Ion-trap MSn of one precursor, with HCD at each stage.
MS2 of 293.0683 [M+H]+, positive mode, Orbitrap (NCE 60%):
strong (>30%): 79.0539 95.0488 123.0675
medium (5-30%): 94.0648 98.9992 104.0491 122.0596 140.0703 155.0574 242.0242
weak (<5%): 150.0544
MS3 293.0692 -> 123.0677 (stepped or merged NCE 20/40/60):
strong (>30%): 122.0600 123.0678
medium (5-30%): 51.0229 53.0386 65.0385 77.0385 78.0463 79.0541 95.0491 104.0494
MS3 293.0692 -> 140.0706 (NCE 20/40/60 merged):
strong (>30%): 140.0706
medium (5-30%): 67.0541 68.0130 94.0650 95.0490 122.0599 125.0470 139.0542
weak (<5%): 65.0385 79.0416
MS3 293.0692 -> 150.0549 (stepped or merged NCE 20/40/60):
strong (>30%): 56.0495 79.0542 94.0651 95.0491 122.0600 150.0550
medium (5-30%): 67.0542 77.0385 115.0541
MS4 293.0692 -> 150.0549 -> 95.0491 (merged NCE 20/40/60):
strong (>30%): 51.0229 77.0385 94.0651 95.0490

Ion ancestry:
C14H14ClN2O3+ -(C6H6ClNO)-> C8H8NO2+ -(C2HNO)-> C6H7O+
- Empirical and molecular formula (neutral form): C14H13ClN2O3
- Structure, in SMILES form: CCc1cc(C(=O)Nc2ccc(Cl)cc2O)cc(=O)[nH]1
